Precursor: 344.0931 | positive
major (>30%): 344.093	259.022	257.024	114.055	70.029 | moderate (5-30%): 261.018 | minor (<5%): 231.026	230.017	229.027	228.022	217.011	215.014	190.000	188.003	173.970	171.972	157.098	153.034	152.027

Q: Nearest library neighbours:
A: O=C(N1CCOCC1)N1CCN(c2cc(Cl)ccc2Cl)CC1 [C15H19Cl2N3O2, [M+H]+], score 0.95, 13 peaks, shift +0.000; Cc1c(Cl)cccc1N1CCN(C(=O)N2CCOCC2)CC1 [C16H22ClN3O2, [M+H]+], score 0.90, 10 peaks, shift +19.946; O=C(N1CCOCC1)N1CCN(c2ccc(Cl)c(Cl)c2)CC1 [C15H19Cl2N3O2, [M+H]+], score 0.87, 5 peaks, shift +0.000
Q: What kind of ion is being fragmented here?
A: [M+H]+
Q: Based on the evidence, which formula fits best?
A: C15H19Cl2N3O2
Q: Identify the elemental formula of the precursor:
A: C15H20Cl2N3O2+
Q: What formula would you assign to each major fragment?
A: 257.024 C11H11Cl2N2O+; 114.055 C5H8NO2+; 70.029 C3H4NO+
Q: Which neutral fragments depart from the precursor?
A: C4H9NO (morpholine) to 257.024
Q: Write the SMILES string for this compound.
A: O=C(N1CCOCC1)N1CCN(c2cccc(Cl)c2Cl)CC1
Q: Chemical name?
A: 4-[4-(2,3-dichlorophenyl)piperazine-1-carbonyl]morpholine
Q: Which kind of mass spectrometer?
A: Bruker timsTOF Pro 2
Q: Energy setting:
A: 20/40/60 eV combined
Q: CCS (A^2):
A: 174.6
